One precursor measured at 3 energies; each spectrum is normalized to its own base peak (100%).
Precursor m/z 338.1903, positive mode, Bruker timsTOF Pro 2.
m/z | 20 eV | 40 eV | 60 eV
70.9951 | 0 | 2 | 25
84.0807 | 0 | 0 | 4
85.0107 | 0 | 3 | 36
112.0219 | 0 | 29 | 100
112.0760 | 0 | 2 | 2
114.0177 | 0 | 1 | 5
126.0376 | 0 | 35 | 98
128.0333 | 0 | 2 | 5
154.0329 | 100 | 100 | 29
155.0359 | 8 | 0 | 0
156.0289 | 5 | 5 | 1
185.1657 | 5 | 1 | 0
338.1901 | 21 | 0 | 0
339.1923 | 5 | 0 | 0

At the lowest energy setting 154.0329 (C7H8NOS+) is the base peak; at the highest, 112.0219 (C5H6NS+) is.
adduct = [M+H]+
formula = C17H27N3O2S
name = N-methyl-1-[3-(2-methyl-1,3-thiazol-4-yl)propanoyl]-N-(propan-2-yl)piperidine-4-carboxamide
smiles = Cc1nc(CCC(=O)N2CCC(C(=O)N(C)C(C)C)CC2)cs1
